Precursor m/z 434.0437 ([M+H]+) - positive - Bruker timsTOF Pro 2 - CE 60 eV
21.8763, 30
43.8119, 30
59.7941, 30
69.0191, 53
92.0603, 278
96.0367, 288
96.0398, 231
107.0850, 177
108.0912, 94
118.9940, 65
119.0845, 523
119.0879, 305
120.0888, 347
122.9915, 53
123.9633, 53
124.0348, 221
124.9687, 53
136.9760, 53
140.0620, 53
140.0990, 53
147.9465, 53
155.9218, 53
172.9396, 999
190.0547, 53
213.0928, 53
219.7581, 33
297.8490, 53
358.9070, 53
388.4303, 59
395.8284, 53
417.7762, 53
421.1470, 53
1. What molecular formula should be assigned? C17H21BrFNO4S
2. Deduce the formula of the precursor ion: C17H22BrFNO4S+
3. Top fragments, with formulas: 119.0845 C9H11+, 96.0367 C6H5F+, 92.0603 C7H8+
4. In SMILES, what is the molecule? COc1cc(Br)c(F)cc1S(=O)(=O)N1CC2(CCOCC2)C1C1CC1
